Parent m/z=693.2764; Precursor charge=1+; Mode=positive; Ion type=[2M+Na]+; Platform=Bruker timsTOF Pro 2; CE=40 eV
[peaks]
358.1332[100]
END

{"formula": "C20H18FN3O", "precursor_ion": "C40H36F2N6NaO2+", "fragments": "358.1332 C20H18FN3NaO+"}
